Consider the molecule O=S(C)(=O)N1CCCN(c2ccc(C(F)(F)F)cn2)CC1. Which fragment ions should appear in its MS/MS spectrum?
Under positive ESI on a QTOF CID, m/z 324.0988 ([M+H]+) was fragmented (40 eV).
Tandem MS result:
S, > 30 % | 189.064 [C8H8F3N2+] 203.079 [C9H10F3N2+] 324.100 [C12H17F3N3O2S+] 175.049 [C7H6F3N2+] 83.073 [C5H9N+] 82.066 [C5H8N+] 177.064 [C7H8F3N2+] 187.048 [C8H6F3N2+]
M, 5–30 % | 201.064 [C9H8F3N2+] 202.070 163.048 [C6H6F3N2+] 304.093 [C12H16F2N3O2S+] 68.050 [C4H6N+] 108.012 [C2H6NO2S+] 230.091 [C10H11F3N3+] 162.044 136.043 [C4H10NO2S+] 69.057 [C4H7N+] 161.045 216.078
